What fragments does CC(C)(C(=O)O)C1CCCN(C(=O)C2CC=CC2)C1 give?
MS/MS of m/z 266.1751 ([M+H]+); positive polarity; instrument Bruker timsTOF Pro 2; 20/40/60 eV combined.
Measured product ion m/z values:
[[154.123:100] (C9H16NO+) | [266.175:69] (C15H24NO3+) | [172.134:26] (C9H18NO2+) | [126.128:21] (C8H16N+) | [67.055:20] (C5H7+) | [220.170:11] (C14H22NO+) | [84.081:4] (C5H10N+) | [95.050:3] (C6H7O+) | [65.039:3] (C5H5+) | [109.101:3] (C8H13+) | [83.073:2] (C5H9N+)]
CCS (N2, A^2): 159.0
